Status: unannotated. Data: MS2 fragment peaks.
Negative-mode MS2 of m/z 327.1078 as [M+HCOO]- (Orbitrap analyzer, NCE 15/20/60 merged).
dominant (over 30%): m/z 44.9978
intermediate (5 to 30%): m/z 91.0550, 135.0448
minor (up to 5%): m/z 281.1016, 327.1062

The [M+HCOO]- assignment implies a neutral mass of 327.1078 - 44.9982 = 282.1096 Da.
11 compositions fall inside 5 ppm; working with C14H18O6 (-2.6 ppm; RDBE 6).
Observed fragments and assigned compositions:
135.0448 C8H7O2-, loss of C7H12O6
91.0550 C7H7-, loss of C8H12O8
44.9978 CHO2-, loss of C14H18O6
Fragment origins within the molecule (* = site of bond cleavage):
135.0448 *OC(=O)Cc1ccccc1
91.0550 *Cc1ccccc1
It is Phenylacetyl 6-deoxy-alpha-L-talopyranoside, C14H18O6; SMILES string CC1OC(OC(=O)Cc2ccccc2)C(O)C(O)C1O.
To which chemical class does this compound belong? Organic oxygen compounds > Organooxygen compounds > Carbohydrates and carbohydrate conjugates
Has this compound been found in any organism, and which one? Streptomyces griseoviridis
